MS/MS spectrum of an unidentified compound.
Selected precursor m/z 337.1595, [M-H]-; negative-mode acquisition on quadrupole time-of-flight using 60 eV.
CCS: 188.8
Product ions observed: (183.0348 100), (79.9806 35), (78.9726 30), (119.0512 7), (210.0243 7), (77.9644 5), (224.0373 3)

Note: [M-H]- assumed; M = 337.1595 + 1.0073 = 338.1668 Da.
Candidate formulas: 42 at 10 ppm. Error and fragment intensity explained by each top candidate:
C17H26N2O3S +1.1 ppm, 100%
C11H27N6O2PS +4.1 ppm, 96%
C10H23FN8O2S +5.6 ppm, 96%
Result: C17H26N2O3S explains the most MS/MS signal at +1.1 ppm, RDBE 6.
Interpreting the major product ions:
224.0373 C10H10NO3S-, loss of C7H15N
210.0243 C9H8NO3S-, loss of C8H17N
183.0348 C8H9NO2S-, loss of C9H16NO
119.0512 C8H7O-, loss of C9H18N2O2S
79.9806 H2NO2S-, loss of C17H23NO
78.9726 HNO2S-, loss of C17H24NO
77.9644 NO2S-, loss of C17H25NO
Candidate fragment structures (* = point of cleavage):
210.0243 *C(=O)c1cc(S(N)(=O)=O)c(C)cc1C
183.0348 *c1cc(S(N)(=O)=O)c(C)cc1C
79.9806 *S(N)(=O)=O
78.9726 *S(N)(=O)=O
It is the C17H26N2O3S compound drawn as Cc1cc(C)c(S(N)(=O)=O)cc1C(=O)N(CCC(C)C)C1CC1.
